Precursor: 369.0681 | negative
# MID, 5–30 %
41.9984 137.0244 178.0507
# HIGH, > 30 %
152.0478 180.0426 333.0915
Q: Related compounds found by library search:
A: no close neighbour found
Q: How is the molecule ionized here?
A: [M+Cl]-
Q: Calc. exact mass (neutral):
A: 334.0987
Q: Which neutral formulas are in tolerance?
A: C16H18N2O4S (-0.1 ppm), C16H24ClFS2 (-1.5 ppm), C9H18N8O2S2 (-2.1 ppm), C12H22F3O3PS (+2.3 ppm); 46 CHNOPSFCl formulas within 5 ppm
Q: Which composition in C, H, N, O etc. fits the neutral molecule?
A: C16H18N2O4S
Q: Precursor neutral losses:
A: ClH (hydrogen chloride) to 333.0915
Q: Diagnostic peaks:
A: 41.9984 = cyanate
Q: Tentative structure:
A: COc1cc(C(=O)NN=Cc2ccsc2C)cc(OC)c1OC
Q: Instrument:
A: Orbitrap ID-X, MSn scans merged into one pseudo-MS2
Q: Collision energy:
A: stepped or merged NCE 15/20/40/60
